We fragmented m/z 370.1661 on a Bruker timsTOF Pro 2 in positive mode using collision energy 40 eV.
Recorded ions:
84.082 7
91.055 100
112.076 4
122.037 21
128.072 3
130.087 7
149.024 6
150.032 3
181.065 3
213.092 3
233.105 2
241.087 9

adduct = [M+H]+
formula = C21H23NO5
smiles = COc1cc(C(=O)N2CCC(C)(C(=O)O)C2)ccc1OCc1ccccc1
